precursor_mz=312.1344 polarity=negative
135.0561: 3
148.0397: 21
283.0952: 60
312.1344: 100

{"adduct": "[M-H]-", "neutral_mass": "313.1426", "candidate_formulas": "C17H22ClF2N (+2.5 ppm), C17H19N3O3 (-3.1 ppm), C10H24N3O6P (+4.5 ppm); 17 CHNOPSFCl formulas within 5 ppm", "formula": "C17H19N3O3", "fragments": "283.0952 C15H13N3O3-; 148.0397 C8H6NO2-; 135.0561 C7H7N2O-", "smiles": "CCOc1ccc(C=NNC(=O)c2ccc(C)nc2)cc1OC", "instrument": "Orbitrap ID-X", "collision_energy": "NCE 20%"}
